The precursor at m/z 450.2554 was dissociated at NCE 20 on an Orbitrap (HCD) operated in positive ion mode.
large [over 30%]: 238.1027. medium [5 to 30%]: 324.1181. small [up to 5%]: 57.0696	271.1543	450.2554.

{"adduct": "[M+H]+", "formula": "C27H32FN3O2", "name": "1-({1-[(4-FLUOROPHENYL)METHYL]-1H-INDOL-2-YL}METHYL)-N-[(OXOLAN-2-YL)METHYL]PIPERIDINE-4-CARBOXAMIDE", "smiles": "O=C(NCC1CCCO1)C1CCN(Cc2cc3ccccc3n2Cc2ccc(F)cc2)CC1"}
